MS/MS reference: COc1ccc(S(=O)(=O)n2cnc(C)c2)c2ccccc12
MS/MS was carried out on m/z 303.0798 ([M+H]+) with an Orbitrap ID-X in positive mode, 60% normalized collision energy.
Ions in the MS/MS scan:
MZ, Int., Ion
127.0537, 8, 
128.0616, 25, C10H8+
142.0409, 53, 
145.0643, 88, C10H9O+
155.0598, 39, 
157.0643, 43, 
173.0593, 100, 
175.0751, 86, 
